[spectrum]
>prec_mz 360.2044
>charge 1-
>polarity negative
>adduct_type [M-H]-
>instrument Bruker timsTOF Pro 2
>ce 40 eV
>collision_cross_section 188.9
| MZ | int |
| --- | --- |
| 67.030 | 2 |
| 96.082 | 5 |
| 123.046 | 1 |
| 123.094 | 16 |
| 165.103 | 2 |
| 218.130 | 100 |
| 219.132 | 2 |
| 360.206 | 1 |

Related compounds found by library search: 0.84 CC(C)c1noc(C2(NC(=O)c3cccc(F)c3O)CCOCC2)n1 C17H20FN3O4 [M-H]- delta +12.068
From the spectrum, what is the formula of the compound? C18H27N5O3
Give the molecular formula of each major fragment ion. 218.130 C12H16N3O-, 123.094 C7H11N2-
Candidate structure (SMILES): CC(C)Cn1nccc1C(=O)NC1(c2nc(C(C)C)no2)CCOCC1
